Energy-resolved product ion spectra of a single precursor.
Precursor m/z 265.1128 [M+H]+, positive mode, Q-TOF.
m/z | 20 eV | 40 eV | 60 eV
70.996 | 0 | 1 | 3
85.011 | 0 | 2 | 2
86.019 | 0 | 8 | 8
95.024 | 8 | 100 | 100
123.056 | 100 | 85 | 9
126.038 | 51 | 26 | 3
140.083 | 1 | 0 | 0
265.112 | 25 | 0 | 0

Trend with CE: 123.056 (C6H7N2O+) dominant early, 95.024 (C4H3N2O+) dominant late.
Q: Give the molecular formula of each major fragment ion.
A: 126.038 C6H8NS+, 123.056 C6H7N2O+, 95.024 C4H3N2O+
Q: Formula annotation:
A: C12H16N4OS
Q: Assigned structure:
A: CCn1cc(C(=O)NCc2nc(C)c(C)s2)cn1
